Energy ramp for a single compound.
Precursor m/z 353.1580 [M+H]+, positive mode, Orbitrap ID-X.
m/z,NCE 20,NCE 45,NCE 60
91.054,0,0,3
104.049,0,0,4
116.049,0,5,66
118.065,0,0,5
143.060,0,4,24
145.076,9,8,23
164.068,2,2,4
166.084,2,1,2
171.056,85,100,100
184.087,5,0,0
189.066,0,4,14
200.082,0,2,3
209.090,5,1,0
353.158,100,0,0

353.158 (C17H20F3N4O+) rules the low-energy spectrum, and 171.056 (C10H7N2O+) rules the high-energy one.
{"formula": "C17H19F3N4O", "smiles": "O=C(NCC1CCN(CC(F)(F)F)C1)c1cncn1-c1ccccc1"}
